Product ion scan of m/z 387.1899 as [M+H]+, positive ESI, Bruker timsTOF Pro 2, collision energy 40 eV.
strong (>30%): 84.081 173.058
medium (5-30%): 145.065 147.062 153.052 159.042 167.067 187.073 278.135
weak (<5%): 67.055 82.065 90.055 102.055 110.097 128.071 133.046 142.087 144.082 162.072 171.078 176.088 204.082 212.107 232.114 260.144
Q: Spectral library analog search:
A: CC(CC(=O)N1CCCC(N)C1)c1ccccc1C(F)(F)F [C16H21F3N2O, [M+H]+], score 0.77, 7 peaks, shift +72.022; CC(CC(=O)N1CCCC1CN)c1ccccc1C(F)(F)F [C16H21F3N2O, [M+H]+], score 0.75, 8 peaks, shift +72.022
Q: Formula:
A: C19H25F3N2O3
Q: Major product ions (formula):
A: 278.135 C16H18F2NO+; 173.058 C9H8F3+; 159.042 C8H6F3+; 153.052 C9H7F2+; 84.081 C5H10N+
Q: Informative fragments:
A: 84.081 = tetrahydropyridinium (piperidine type)
Q: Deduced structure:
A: CC(CC(=O)N1CCC(N(C)CC(=O)O)CC1)c1ccccc1C(F)(F)F
